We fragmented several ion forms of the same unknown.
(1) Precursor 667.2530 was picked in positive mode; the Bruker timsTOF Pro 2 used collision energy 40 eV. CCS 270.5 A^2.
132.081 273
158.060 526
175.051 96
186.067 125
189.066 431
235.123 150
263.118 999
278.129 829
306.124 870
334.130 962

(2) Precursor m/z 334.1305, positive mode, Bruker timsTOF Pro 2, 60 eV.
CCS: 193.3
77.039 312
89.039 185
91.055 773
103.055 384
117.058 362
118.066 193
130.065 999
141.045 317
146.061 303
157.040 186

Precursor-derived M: 333.1229 from 667.2530 as [2M+H]+; 333.1232 from 334.1305 as [M+H]+.
formula: C18H15N5O2
fragments: from the [2M+H]+ precursor, 334.130 C18H16N5O2+; 186.067 C10H8N3O+; 175.051 C9H7N2O2+
smiles: Cc1cccc(-n2cc(C(=O)Nc3ccc4c(c3)C(=O)NC4)nn2)c1
name: 1-(3-methylphenyl)-N-(3-oxo-2,3-dihydro-1H-isoindol-5-yl)-1H-1,2,3-triazole-4-carboxamide
